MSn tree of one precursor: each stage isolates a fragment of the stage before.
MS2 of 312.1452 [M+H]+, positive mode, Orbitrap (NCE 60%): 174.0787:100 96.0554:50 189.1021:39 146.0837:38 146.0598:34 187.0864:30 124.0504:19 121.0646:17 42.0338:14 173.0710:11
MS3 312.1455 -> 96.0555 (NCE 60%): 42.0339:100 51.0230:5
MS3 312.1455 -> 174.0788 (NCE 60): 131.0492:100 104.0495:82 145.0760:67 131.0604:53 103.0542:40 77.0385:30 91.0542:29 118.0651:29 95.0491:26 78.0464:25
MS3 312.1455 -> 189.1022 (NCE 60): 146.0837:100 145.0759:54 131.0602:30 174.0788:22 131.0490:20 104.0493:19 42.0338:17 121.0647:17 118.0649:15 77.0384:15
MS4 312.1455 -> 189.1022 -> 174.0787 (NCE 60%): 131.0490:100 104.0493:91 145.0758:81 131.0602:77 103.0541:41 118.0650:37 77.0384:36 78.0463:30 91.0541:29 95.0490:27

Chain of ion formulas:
C16H18N5O2+ -(C12H12N2O2)-> C4H6N3+
C16H18N5O2+ -(C6H8N3O)-> C10H10N2O+
C16H18N5O2+ -(C5H5N3O)-> C11H13N2O+ -(CH3)-> C10H10N2O+
{"formula": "C16H17N5O2", "smiles": "COc1ccc(-c2cc(C(=O)Nc3cnn(C)c3)n(C)n2)cc1"}
